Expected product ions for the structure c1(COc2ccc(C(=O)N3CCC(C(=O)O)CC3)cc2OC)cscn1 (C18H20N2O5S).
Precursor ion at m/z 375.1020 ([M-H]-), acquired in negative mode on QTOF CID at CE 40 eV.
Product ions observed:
232.0982 <1000> [C13H14NO3-]
217.0747 <320>
150.0323 <176> [C8H6O3-]
122.0385 <125> [C7H6O2-]
128.0720 <106> [C6H10NO2-]
178.0510 <89> [C9H8NO3-]
278.1050 <69> [C14H16NO5-]
219.0911 <52>
234.1144 <36> [C13H16NO3-]
136.0527 <32> [C8H8O2-]
121.0294 <32> [C7H5O2-]
163.0281 <30>
192.0655 <29> [C10H10NO3-]
174.0916 <22> [C11H12NO-]
177.0420 <21> [C9H7NO3-]
Collision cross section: 180.6
